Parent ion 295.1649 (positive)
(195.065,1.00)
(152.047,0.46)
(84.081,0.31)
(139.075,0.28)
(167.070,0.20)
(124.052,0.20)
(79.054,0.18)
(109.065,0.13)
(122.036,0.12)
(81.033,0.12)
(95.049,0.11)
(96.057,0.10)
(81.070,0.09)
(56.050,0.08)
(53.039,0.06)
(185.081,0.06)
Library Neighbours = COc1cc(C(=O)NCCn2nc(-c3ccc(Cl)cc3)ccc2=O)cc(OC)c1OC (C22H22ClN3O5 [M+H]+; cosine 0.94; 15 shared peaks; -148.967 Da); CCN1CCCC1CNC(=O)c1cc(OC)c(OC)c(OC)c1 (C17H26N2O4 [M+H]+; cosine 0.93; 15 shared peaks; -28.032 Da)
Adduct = [M+H]+
Neutral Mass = 294.1580
Formula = C15H22N2O4
Class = Phenol ethers / Anisoles
Smiles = COc1cc(C(=O)NC2CCCNC2)cc(OC)c1OC
Name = troxipide
Instrument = Orbitrap ID-X
Collision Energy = NCE 60
